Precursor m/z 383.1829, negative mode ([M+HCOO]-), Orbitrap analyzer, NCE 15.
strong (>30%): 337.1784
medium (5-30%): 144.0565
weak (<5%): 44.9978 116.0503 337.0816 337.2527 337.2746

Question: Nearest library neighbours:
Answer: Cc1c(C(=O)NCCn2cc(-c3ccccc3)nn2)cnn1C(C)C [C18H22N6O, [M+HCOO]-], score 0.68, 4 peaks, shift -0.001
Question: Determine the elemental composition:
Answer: C18H22N6O
Question: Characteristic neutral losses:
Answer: CH2O2 (formic acid from the adduct) to 337.1784
Question: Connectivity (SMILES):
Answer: CC(C)c1cc(C(=O)NCCn2cc(-c3ccccc3)nn2)n(C)n1
